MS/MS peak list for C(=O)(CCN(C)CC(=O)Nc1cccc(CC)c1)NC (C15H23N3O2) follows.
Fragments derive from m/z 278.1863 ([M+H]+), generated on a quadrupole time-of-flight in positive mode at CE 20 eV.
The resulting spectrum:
# 5-30%
86.0602 [C4H8NO+]; 278.1869 [C15H24N3O2+]
# 30-100%
129.1027 [C6H13N2O+]; 134.0968 [C9H12N+]; 205.1342 [C12H17N2O+]
CCS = 173.8
